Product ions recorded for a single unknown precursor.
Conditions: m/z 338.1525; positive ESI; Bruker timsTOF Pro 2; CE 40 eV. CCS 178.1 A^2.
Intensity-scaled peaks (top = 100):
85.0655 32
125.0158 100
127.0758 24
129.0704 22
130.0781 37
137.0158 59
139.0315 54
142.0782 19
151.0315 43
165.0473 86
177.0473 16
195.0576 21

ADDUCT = [M+H]+
FORMULA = C18H24ClNO3
SMILES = COC(=O)CC1(CNC2(c3ccc(Cl)cc3)CCOCC2)CC1
